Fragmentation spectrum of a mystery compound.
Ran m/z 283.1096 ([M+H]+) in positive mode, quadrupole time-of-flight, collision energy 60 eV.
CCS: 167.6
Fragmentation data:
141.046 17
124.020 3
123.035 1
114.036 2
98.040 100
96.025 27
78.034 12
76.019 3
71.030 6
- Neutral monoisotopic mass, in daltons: 282.1016
- Molecular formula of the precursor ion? C13H16FN2O4+
- Assign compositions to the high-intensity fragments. 141.046 C6H6FN2O+; 98.040 C5H5FN+; 96.025 C5H3FN+
- Suggest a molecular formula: C13H15FN2O4
- Putative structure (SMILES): c1(C(=O)NC2(CC(=O)O)CCOCC2)cncc(F)c1
- So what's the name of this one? 2-[4-(5-fluoropyridine-3-amido)oxan-4-yl]acetic acid
